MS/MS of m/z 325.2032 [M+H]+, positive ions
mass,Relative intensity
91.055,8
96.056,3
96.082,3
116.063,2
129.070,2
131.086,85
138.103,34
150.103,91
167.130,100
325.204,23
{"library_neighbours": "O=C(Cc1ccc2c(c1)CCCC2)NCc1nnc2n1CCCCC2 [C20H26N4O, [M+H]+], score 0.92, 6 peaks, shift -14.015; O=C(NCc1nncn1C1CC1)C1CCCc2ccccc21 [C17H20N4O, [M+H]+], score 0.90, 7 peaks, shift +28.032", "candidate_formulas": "C16H33FOS2 (+0.7 ppm), C19H24N4O (+2.8 ppm), C15H29FO6 (+3.4 ppm), C15H32O5S (-3.5 ppm), C11H28N6O3S (+4.8 ppm); 23 CHNOPSFCl formulas within 10 ppm", "formula": "C19H24N4O", "fragments": "167.130 C8H15N4+, 150.103 C8H12N3+, 138.103 C7H12N3+, 131.086 C10H11+, 91.055 C7H7+", "rdbe": "10", "name": "N-({5H,6H,7H,8H,9H-[1,2,4]triazolo[4,3-a]azepin-3-yl}methyl)-1,2,3,4-tetrahydronaphthalene-1-carboxamide", "smiles": "O=C(NCc1nnc2n1CCCCC2)C1CCCc2ccccc21", "instrument": "Bruker timsTOF Pro 2", "collision_energy": "40 eV", "ccs": "180.4"}
